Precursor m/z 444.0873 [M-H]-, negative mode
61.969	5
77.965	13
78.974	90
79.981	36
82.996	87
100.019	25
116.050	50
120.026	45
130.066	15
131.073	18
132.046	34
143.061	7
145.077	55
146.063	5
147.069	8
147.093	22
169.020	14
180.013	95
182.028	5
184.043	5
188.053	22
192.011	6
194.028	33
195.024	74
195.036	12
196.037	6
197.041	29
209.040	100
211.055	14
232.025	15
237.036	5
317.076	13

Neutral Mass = 445.0930
Formula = C21H20FN3O3S2
Groups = amide; aniline nitrogen; sulfonamide; benzene ring; thiophene; aryl fluoride
Smiles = NS(=O)(=O)c1ccc2c(c1)CCN2CC(=O)NC(c1ccc(F)cc1)c1cccs1
Instrument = Bruker timsTOF Pro 2
Collision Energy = 60 eV
Ccs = 198.4
